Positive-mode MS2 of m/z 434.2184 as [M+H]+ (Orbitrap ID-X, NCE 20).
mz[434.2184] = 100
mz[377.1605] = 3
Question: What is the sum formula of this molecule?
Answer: C24H27N5O3
Question: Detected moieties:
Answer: amide; methoxy; tertiary amine; benzene ring; piperazine
Question: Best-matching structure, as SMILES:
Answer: COc1cc(OC)cc(C(=O)Nc2ccc(-c3ccc(N4CCN(C)CC4)nn3)cc2)c1
